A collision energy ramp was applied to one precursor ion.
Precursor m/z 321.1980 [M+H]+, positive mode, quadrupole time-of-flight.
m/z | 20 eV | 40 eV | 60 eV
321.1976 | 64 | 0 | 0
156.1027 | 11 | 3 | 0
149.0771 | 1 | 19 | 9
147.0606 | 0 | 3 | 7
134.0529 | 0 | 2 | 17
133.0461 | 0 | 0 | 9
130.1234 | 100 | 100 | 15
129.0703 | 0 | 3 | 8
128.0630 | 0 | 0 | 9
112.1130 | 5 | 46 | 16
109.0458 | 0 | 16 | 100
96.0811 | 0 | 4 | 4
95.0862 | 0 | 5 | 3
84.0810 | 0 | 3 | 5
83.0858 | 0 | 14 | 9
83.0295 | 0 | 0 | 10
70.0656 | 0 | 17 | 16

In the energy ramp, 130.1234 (C7H16NO+) starts as the base peak and 109.0458 (C7H6F+) ends as it.
1. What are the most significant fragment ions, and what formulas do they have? 156.1027 C8H14NO2+, 149.0771 C10H10F+, 134.0529 C9H7F+, 130.1234 C7H16NO+, 112.1130 C7H14N+, 109.0458 C7H6F+, 83.0858 C6H11+, 70.0656 C4H8N+
2. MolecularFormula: C18H25FN2O2
3. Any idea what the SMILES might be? CC1(CO)CCN(C(=O)NC2CC(c3ccc(F)cc3)C2)CC1
4. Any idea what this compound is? 4-(hydroxymethyl)-4-methyl-N-[(1r,3r)-3-(4-fluorophenyl)cyclobutyl]piperidine-1-carboxamide
